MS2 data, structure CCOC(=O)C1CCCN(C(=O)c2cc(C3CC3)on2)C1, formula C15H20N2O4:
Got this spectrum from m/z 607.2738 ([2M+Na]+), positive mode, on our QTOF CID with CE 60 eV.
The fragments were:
strong (>30%): 315.131
medium (5-30%): 128.072 156.104 156.099 128.068 184.096 84.082 112.110
weak (<5%): 138.056 110.096
Collision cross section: 243.5
